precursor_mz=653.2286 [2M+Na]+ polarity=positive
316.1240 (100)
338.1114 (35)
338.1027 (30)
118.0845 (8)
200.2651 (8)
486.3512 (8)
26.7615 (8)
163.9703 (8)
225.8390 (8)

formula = C14H16F3N3O2
smiles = O=C(NCCC(=O)N1CCCC1)c1cnccc1C(F)(F)F
instrument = Bruker timsTOF Pro 2
collision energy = stepped 20/40/60 eV
ccs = 232.6
